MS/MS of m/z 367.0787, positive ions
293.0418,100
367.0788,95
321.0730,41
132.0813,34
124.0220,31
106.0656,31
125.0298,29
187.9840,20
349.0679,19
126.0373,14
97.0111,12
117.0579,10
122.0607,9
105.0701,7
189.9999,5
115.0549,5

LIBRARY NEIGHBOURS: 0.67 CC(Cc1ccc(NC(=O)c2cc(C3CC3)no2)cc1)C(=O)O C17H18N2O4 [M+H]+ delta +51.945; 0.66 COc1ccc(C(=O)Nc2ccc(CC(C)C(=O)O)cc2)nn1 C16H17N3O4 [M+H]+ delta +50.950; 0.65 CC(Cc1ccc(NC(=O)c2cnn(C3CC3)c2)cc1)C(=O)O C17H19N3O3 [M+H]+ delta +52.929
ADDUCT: [M+H]+
FORMULA: C16H18N2O4S2
FRAGMENTS: 349.0679 C16H17N2O3S2+; 321.0730 C15H17N2O2S2+; 293.0418 C13H13N2O2S2+; 187.9840 C6H6NO2S2+; 132.0813 C9H10N+; 125.0298 C6H7NS+; 124.0220 C6H6NS+; 106.0656 C7H8N+
SMILES: CC(Cc1ccc(NS(=O)(=O)c2cnc(C3CC3)s2)cc1)C(=O)O
INSTRUMENT: Bruker timsTOF Pro 2
COLLISION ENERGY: 20/40/60 eV combined
CCS: 175.6
